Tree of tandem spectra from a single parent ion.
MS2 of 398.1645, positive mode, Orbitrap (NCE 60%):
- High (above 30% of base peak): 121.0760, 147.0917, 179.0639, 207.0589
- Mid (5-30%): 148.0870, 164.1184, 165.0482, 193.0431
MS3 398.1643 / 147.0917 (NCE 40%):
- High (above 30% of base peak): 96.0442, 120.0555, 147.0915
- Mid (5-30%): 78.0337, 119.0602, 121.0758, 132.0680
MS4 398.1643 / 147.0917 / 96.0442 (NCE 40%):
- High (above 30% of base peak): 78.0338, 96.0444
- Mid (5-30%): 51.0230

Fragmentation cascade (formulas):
C20H24N5O2S+, minus C11H13N3O2S gives C9H11N2+
How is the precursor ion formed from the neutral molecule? [M+H]+. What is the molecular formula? C20H23N5O2S. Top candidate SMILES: O=C(CCCN1C(=O)CSc2ncccc21)N1CCN(c2ccccn2)CC1. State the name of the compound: 1-{4-OXO-4-[4-(PYRIDIN-2-YL)PIPERAZIN-1-YL]BUTYL}-1H,2H,3H-PYRIDO[2,3-B][1,4]THIAZIN-2-ONE.
